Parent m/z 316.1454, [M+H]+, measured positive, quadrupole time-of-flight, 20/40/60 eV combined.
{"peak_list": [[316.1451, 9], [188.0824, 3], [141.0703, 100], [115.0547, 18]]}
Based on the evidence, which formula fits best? C20H17N3O. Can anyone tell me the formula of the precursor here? C20H18N3O+. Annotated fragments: 141.0703 C11H9+. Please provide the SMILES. CN(Cc1cccc2ccccc12)c1cc(=O)n2ccccc2n1.
